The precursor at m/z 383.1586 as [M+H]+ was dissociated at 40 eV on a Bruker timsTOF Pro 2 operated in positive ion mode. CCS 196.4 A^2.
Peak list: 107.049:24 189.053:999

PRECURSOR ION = C19H22F3N2O3+
DIAGNOSTIC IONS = 107.049 = hydroxybenzyl
FORMULA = C19H21F3N2O3
SMILES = FC(F)(F)COc1ccc(CN2CCN(C(=O)c3occc3C)CC2)cc1
NAME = 1-(3-methylfuran-2-carbonyl)-4-{[4-(2,2,2-trifluoroethoxy)phenyl]methyl}piperazine
